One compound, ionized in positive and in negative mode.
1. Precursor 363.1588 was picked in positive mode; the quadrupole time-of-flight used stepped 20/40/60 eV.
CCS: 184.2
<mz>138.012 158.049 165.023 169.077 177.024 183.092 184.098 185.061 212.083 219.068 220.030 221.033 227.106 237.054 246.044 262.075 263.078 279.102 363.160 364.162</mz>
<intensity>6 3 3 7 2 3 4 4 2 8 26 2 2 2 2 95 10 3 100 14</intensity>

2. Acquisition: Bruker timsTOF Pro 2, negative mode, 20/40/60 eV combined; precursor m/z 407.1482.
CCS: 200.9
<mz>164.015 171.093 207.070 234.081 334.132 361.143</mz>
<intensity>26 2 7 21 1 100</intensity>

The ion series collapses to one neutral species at 362.1515 from 363.1588 as [M+H]+; 362.1500 from 407.1482 as [M+HCOO]-.
Formula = C18H23ClN4O2
Fragments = from the [M+HCOO]- precursor, 361.143 C18H22ClN4O2-, 234.081 C12H13ClN3-, 207.070 C11H12ClN2-
Smiles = CC(C)c1c(NC(=O)NC2(C)CCOC2)cnn1-c1ccccc1Cl
